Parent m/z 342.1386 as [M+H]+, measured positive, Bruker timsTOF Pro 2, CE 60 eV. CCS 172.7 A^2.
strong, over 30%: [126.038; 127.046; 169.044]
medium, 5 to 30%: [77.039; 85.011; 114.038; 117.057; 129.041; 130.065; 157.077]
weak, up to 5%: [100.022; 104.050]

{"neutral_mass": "341.1310", "precursor_ion": "C17H20N5OS+", "fragments": "169.044 C7H9N2OS+, 157.077 C10H9N2+, 127.046 C6H9NS+, 126.038 C6H8NS+, 114.038 C5H8NS+", "diagnostic_ions": "77.039 = phenyl", "formula": "C17H19N5OS", "rdbe": "11", "groups": "urea; benzene ring; pyrazole; thiazole", "smiles": "Cc1nc(C)c(CNC(=O)NCc2cnn(-c3ccccc3)c2)s1"}
